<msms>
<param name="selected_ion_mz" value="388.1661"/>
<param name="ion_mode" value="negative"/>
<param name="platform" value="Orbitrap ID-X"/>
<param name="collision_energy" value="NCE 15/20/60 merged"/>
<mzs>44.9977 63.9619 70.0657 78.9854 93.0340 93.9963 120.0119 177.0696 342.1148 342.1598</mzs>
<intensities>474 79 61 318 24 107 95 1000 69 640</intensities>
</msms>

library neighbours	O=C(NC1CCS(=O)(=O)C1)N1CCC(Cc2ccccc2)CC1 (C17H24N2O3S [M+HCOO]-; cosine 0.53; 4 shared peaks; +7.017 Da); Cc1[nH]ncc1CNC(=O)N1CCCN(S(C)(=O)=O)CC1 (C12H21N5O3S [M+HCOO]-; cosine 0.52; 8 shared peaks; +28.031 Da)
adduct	[M+HCOO]-
formula	C14H25N5O3S
precursor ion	C15H26N5O5S-
fragments	342.1598 C14H24N5O3S-, 177.0696 C6H13N2O2S-, 120.0119 C3H6NO2S-, 93.9963 CH4NO2S-, 78.9854 CH3O2S-, 70.0657 C4H8N-, 63.9619 O2S-
rdbe	5
groups	sulfonamide, urea, pyrazole
smiles	n1c(C)c(NC(=O)N2CCCN(S(C)(=O)=O)CC2)c(C)n1CC
